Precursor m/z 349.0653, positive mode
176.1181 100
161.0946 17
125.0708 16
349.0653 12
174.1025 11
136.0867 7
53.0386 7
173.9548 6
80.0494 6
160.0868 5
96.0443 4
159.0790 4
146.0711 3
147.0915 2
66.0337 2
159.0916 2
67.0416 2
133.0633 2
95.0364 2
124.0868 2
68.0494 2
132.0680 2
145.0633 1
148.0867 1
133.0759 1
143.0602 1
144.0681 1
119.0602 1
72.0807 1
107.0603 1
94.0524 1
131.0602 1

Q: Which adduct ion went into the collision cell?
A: [M+H]+
Q: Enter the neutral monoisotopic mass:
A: 348.0586
Q: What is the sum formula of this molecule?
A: C15H17BrN4O
Q: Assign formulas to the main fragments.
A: 176.1181 C10H14N3+, 174.1025 C10H12N3+, 173.9548 C5H5BrNO+, 161.0946 C9H11N3+, 160.0868 C9H10N3+, 136.0867 C7H10N3+, 80.0494 C5H6N+, 53.0386 C4H5+
Q: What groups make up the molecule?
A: pyridine, pyrrolidine, pyrimidine, aryl bromide
Q: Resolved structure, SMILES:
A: CCc1cnc(N2CCC(Oc3ccncc3Br)C2)nc1
Q: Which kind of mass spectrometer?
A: Orbitrap ID-X, MSn scans merged into one pseudo-MS2
Q: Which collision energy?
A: NCE 20/30/40/45/60 merged
